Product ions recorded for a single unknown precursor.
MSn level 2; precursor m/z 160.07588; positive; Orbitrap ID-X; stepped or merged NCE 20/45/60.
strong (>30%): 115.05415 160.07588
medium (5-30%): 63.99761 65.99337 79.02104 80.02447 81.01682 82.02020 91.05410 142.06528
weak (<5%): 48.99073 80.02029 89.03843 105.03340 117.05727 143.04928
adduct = [M+H]+
formula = C10H9NO
smiles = NC=C1Cc2ccccc2C1=O
name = Drinidene
